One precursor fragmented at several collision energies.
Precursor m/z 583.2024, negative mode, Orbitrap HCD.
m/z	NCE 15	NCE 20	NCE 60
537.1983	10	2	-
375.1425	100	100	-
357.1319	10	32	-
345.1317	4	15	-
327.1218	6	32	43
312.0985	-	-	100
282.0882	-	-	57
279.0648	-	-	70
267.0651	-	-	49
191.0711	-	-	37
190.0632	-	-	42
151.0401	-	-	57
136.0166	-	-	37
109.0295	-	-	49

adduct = [M+HCOO]-
fragments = 537.1983 C26H33O12-, 327.1218 C19H19O5-, 312.0985 C18H16O5-, 282.0882 C17H14O4-, 191.0711 C11H11O3-, 190.0632 C11H10O3-, 151.0401 C8H7O3-, 136.0166 C7H4O3-
formula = C26H34O12
class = Lignans, neolignans and related compounds / Lignan glycosides
np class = Shikimates and Phenylpropanoids; Lignans; Furanoid lignans
name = challenge-125
smiles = COc1cc(C(O)C2COC(c3ccc(OC4OC(CO)C(O)C(O)C4O)c(OC)c3)C2CO)ccc1O
reported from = Saussurea laniceps
